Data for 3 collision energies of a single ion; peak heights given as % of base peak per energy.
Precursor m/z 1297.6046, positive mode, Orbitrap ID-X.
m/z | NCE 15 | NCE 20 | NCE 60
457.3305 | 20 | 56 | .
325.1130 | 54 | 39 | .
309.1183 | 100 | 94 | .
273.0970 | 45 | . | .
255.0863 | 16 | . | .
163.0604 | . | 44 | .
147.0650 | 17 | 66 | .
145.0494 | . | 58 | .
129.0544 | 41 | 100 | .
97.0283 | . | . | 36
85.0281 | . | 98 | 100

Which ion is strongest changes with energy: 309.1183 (C12H21O9+) at the low end, 85.0281 (C4H5O2+) at the high end.
1. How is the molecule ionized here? [M+H]+
2. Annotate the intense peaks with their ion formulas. 325.1130 C12H21O10+; 309.1183 C12H21O9+; 273.0970 C12H17O7+; 163.0604 C6H11O5+; 147.0650 C6H11O4+; 145.0494 C6H9O4+; 129.0544 C6H9O3+; 97.0283 C5H5O2+
3. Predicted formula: C60H96O30
4. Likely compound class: Prenol lipids / Terpene glycosides
5. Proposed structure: CC1OC(OC2C(CO)OC(OCC3OC(OC(=O)C45CCC(C)(C)CC4C4=CCC6C7(C)CC(O)C(OC8OC(CO)C(O)C(O)C8O)C(C)(C(=O)O)C7CCC6(C)C4(C)CC5)C(OC4OC(CO)C(O)C(O)C4O)C(O)C3O)C(O)C2O)C(O)C(O)C1O
